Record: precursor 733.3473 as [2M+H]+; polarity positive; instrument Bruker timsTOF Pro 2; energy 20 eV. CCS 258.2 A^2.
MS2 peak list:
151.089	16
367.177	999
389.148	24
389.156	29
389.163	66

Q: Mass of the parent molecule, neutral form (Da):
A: 366.1692
Q: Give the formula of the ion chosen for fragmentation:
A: C40H45N8O6+
Q: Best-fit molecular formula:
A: C20H22N4O3
Q: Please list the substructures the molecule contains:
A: amide, methoxy, urea, benzene ring, indole
Q: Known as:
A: 4-({[2-(5-methoxy-1H-indol-3-yl)ethyl]carbamoyl}amino)-N-methylbenzamide
Q: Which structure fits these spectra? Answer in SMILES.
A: CNC(=O)c1ccc(NC(=O)NCCc2c[nH]c3ccc(OC)cc23)cc1
